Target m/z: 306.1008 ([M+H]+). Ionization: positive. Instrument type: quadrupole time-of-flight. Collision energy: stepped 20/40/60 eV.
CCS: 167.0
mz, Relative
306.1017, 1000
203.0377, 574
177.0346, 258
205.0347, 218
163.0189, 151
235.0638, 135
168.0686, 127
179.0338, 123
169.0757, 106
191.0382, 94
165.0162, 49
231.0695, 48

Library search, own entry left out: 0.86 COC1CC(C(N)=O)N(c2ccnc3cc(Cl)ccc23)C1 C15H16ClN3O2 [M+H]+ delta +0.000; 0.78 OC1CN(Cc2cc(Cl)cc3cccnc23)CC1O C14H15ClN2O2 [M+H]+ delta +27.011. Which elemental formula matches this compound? C15H16ClN3O2. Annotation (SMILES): COC1CC(C(N)=O)N(c2ccnc3ccc(Cl)cc23)C1. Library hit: (2S,4S)-1-(6-chloroquinolin-4-yl)-4-methoxypyrrolidine-2-carboxamide.
